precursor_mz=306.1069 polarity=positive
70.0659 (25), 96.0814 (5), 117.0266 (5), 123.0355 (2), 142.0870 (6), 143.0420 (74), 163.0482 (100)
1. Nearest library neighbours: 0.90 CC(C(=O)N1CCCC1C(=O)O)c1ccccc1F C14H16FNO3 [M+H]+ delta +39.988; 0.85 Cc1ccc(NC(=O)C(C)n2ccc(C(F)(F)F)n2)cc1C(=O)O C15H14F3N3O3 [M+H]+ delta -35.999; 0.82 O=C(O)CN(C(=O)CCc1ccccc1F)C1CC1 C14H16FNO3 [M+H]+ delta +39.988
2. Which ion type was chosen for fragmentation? [M+H]+
3. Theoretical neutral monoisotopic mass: 305.0987
4. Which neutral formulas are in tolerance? C13H18F2NO3P (+1.3 ppm), C12H14F3N3O3 (+2.9 ppm), C18H15N3S (+3.1 ppm), C8H21FN3O4PS (+7.2 ppm), C9H15N5O7 (+8.1 ppm); 43 CHNOPSFCl formulas within 10 ppm
5. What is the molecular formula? C12H14F3N3O3
6. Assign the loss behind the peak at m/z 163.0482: C6H9NO3
7. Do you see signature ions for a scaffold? 70.0659 = pyrrolinium (proline/pyrrolidine immonium)
8. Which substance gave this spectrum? 1-{2-[3-(trifluoromethyl)-1H-pyrazol-1-yl]propanoyl}pyrrolidine-2-carboxylic acid
9. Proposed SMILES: CC(C(=O)N1CCCC1C(=O)O)n1ccc(C(F)(F)F)n1
10. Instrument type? Bruker timsTOF Pro 2
11. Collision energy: 40 eV
12. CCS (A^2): 162.5
